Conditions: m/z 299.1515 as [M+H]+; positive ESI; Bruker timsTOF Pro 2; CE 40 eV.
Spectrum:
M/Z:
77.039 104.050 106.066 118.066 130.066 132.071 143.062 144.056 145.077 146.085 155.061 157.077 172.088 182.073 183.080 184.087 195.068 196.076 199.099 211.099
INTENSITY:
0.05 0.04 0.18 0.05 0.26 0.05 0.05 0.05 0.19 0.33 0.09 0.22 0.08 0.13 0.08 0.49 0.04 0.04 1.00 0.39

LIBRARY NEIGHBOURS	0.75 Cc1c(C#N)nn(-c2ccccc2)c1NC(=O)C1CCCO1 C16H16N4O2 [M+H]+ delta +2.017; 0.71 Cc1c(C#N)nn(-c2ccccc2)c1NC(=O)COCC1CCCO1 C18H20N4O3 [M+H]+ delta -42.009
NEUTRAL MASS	298.1430
FORMULA	C16H18N4O2
FRAGMENTS	211.099 C12H11N4+, 199.099 C11H11N4+, 184.087 C11H10N3+, 182.073 C11H8N3+, 157.077 C10H9N2+
SMILES	Cc1c(C#N)nn(-c2ccccc2)c1NC(=O)COC(C)C
